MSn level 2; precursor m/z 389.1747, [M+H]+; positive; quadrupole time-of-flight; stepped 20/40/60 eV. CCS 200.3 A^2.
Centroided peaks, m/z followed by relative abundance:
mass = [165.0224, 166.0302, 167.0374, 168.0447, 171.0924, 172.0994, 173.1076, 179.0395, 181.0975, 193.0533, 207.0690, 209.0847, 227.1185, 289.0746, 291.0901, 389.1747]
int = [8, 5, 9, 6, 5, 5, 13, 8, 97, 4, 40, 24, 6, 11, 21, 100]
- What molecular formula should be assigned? C20H25ClN4O2
- Structure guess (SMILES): C(Cc1nc(C(C)(C)C)no1)C(=O)N1CCN(C2CC2)c2ccc(Cl)cc21
